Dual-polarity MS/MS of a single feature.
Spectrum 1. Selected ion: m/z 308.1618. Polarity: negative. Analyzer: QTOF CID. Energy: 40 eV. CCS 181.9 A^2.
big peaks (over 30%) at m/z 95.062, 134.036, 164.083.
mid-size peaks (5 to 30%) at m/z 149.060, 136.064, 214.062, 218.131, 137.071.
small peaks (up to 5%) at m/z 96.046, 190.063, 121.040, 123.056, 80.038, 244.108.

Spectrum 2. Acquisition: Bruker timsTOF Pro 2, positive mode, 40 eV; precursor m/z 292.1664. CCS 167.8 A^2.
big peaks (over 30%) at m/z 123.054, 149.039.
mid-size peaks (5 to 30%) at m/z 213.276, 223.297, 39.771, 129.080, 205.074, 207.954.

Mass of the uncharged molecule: 309.1691 from 308.1618 as [M-H]-; 309.1697 from 292.1664 as [M+H-H2O]+.
Formula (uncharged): C15H23N3O4. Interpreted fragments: from the [M+H-H2O]+ precursor, 129.080 C6H11NO2+; 123.054 C6H7N2O+. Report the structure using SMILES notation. C1(C)(C)C(OCC)CC1(NC(=O)c1cn(C)nc1C)C(=O)O. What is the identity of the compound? 1-(1,3-dimethyl-1H-pyrazole-4-amido)-3-ethoxy-2,2-dimethylcyclobutane-1-carboxylic acid.
